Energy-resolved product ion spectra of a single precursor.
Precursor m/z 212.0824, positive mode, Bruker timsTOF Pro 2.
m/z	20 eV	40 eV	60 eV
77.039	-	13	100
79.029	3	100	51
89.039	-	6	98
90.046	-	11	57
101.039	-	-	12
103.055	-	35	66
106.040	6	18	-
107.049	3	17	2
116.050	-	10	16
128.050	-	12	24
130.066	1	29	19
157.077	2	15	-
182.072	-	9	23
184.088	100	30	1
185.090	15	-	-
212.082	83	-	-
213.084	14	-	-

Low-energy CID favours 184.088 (C11H10N3+), whereas high-energy CID favours 77.039 (C6H5+).
Adduct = [M+H-CH3OH]+
Formula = C13H13N3O2
Smiles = n1ccncc1NC(=O)C(OC)c1ccccc1
